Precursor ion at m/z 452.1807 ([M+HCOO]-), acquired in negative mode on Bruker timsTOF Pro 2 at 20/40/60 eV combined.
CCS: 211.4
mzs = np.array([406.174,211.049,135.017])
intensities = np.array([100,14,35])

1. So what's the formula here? C21H24F3N3O2
2. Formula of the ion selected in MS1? C22H25F3N3O4-
3. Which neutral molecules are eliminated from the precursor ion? CH2O2 (formic acid from the adduct) to 406.174
4. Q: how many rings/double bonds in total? 10
5. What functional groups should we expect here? amide; benzene ring; pyrazole; trifluoromethyl
6. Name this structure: N-{3-oxaspiro[5.5]undecan-9-yl}-3-[5-(trifluoromethyl)-1H-pyrazol-1-yl]benzamide
7. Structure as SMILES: O=C(NC1CCC2(CCOCC2)CC1)c1cccc(-n2nccc2C(F)(F)F)c1
